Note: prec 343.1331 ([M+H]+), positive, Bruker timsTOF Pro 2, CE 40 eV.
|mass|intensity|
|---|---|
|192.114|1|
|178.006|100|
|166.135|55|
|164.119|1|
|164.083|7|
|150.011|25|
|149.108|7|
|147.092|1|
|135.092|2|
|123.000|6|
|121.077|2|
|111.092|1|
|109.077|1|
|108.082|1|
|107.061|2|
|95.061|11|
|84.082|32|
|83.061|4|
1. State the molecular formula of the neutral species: C18H19ClN4O
2. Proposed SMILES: Cn1cc(C2CCN(C(=O)c3[nH]c4ccccc4c3Cl)CC2)cn1
